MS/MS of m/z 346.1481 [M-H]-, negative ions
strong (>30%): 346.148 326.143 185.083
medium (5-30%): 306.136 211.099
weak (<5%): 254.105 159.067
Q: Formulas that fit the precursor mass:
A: C17H19F2N5O (-1.1 ppm), C15H24F2N3O2P (-5.9 ppm), C11H26FN3O6S (+7.9 ppm); 51 CHNOPSFCl formulas within 10 ppm
Q: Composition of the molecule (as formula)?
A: C17H19F2N5O
Q: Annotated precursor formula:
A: C17H18F2N5O-
Q: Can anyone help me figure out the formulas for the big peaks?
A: 326.143 C17H17FN5O-; 306.136 C17H16N5O-; 211.099 C12H11N4-; 185.083 C10H9N4-
Q: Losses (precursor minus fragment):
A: FH (hydrogen fluoride) to 326.143
Q: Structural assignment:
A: C=CCC(F)(F)C(=O)N1CCN(c2cc(-c3cccnc3)[nH]n2)CC1
Q: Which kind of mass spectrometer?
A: Bruker timsTOF Pro 2
Q: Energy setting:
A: stepped 20/40/60 eV
Q: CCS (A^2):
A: 186.2
